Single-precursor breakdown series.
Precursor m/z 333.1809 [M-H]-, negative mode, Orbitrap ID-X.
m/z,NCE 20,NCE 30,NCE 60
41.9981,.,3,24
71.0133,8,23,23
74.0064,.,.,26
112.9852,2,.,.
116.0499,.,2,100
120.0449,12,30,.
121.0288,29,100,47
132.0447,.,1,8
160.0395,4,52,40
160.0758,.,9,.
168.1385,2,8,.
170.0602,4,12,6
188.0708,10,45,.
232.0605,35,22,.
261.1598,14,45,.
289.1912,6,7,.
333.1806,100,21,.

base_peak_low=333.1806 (C18H25N2O4-); base_peak_high=116.0499 (C8H6N-)
- Annotate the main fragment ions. 261.1598 C15H21N2O2-; 232.0605 C12H10NO4-; 188.0708 C11H10NO2-; 170.0602 C11H8NO-; 160.0395 C9H6NO2-; 120.0449 C7H6NO-; 116.0499 C8H6N-; 71.0133 C3H3O2-
- Provide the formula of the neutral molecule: C18H26N2O4
- Assigned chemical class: Carboxylic acids and derivatives / Amino acids, peptides, and analogues
- Suggested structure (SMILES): CCCN(CCC)C(=O)C(CCC(=O)O)NC(=O)c1ccccc1
- Proper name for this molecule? proglumide
